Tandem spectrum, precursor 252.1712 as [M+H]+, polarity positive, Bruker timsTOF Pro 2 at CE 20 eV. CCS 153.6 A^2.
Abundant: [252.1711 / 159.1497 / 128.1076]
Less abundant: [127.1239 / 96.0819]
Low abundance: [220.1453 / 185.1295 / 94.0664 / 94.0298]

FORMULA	C13H21N3O2
SMILES	COC1CC(CN(C)C(=O)c2ccc[nH]2)N(C)C1
NAME	N-{[(2S,4S)-4-methoxy-1-methylpyrrolidin-2-yl]methyl}-N-methyl-1H-pyrrole-2-carboxamide
